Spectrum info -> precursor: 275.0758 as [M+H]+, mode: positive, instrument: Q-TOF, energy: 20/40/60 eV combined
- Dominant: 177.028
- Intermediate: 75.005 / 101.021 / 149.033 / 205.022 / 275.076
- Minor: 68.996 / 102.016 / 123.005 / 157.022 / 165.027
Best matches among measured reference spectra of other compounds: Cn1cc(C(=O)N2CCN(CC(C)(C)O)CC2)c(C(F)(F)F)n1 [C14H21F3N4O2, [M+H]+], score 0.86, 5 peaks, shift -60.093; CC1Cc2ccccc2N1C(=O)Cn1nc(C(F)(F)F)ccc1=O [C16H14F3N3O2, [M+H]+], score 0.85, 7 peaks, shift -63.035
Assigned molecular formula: C10H9F3N4O2
Major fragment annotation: 177.028 C6H4F3N2O+, 165.027 C5H4F3N2O+, 149.033 C5H4F3N2+
Elucidated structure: CCc1noc(Cn2nc(C(F)(F)F)ccc2=O)n1
